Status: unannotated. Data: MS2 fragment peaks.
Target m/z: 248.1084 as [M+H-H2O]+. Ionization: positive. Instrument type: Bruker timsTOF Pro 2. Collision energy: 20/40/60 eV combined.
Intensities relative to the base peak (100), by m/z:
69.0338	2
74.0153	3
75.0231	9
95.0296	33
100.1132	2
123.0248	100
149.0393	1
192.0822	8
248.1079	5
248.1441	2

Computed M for [M+H-H2O]+: 248.1084 + 17.0033 = 265.1117
For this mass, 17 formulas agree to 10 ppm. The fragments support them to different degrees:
C14H16FNO3 +1.0 ppm, 100%
C7H16FN7OS -1.6 ppm, 99%
C8H17FN5O2P +4.9 ppm, 100%
C7H13F2N7O2 +6.8 ppm, 99%
Equally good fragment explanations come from C14H16FNO3 and C8H17FN5O2P. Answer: C14H16FNO3, with +1.0 ppm error and RDBE 7.
Working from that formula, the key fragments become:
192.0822 C11H11FNO+, loss of C3H4O
123.0248 C7H4FO+, loss of C7H11NO
95.0296 C6H4F+, loss of C8H11NO2
75.0231 C6H3+, loss of C8H12FNO2
74.0153 C6H2+, loss of C8H13FNO2
Assigned: 3-[N-cyclopropyl-1-(2-fluorophenyl)formamido]-2-methylpropanoic acid / C14H16FNO3 / CC(CN(C(=O)c1ccccc1F)C1CC1)C(=O)O
